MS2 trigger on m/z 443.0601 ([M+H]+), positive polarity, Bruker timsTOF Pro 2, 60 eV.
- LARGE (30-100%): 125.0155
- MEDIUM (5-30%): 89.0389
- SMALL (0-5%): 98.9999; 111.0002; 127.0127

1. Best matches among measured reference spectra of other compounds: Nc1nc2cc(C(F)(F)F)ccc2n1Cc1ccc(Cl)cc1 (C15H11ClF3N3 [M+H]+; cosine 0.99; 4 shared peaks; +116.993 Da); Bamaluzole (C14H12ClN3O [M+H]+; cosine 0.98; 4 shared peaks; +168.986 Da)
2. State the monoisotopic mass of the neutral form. 442.0521
3. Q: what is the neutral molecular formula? C19H20Cl2N2O4S
4. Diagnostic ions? 125.0155 = chlorobenzyl
5. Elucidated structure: CN(Cc1ccc(Cl)cc1)C(=O)C1CN(S(=O)(=O)c2ccccc2Cl)CCO1
6. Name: 4-(2-chlorobenzenesulfonyl)-N-[(4-chlorophenyl)methyl]-N-methylmorpholine-2-carboxamide
